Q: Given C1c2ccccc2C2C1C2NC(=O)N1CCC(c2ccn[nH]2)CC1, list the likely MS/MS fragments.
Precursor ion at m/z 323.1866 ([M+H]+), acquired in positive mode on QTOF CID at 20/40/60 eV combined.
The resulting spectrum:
80.0493 34
81.0445 192
94.0651 36
95.0605 56
107.0606 72
108.0808 34
121.0772 33
128.0621 36
129.0701 75
135.0922 498
146.0966 78
152.1183 66
178.0979 999
323.1869 197
Collision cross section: 181.1
